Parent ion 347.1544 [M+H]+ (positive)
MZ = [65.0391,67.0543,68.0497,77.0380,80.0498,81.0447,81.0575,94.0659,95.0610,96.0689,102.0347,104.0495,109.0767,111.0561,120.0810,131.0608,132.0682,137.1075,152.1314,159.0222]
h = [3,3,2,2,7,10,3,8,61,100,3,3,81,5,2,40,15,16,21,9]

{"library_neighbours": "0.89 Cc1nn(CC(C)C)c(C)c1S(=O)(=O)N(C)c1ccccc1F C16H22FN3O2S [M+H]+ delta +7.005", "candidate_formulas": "C17H22N4O2S (+2.2 ppm), C22H19FN2O (-2.9 ppm), C15H24FN2O4P (+3.9 ppm), C21H24ClFO (-8.2 ppm), C13H26Cl2F2N4 (-9.1 ppm); 68 CHNOPSFCl formulas within 10 ppm", "formula": "C17H22N4O2S", "fragments": "109.0767 C6H9N2+, 96.0689 C5H8N2+, 95.0610 C5H7N2+", "groups": "aniline nitrogen; nitrile; sulfonamide; benzene ring; pyrazole", "smiles": "Cc1nn(CC(C)C)c(C)c1S(=O)(=O)N(C)c1cccc(C#N)c1", "instrument": "Bruker timsTOF Pro 2", "collision_energy": "60 eV", "ccs": "178.0"}
